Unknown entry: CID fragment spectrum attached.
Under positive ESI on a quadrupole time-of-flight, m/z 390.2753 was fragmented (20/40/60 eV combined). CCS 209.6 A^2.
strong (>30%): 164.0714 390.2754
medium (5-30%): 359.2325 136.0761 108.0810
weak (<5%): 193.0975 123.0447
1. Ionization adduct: [M+H]+
2. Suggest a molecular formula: C22H35N3O3
3. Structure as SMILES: CCc1cc(C(=O)N(CC(=O)NC)CC2CCC(C(C)C)CC2)cn(C)c1=O
